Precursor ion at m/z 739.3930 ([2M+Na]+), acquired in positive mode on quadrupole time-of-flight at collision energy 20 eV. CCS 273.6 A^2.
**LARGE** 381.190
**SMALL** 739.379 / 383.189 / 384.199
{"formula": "C19H26N4O3", "precursor_ion": "C38H52N8NaO6+"}
